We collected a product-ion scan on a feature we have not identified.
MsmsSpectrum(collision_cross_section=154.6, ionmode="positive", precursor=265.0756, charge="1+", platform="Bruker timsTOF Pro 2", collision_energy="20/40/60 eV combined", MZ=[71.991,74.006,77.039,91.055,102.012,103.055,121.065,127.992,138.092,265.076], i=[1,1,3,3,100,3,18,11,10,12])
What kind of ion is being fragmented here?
[M+H]+
Which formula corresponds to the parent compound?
C11H12N4O2S
Compound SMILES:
O=C(NCCc1cccc(O)c1)Nc1cnns1
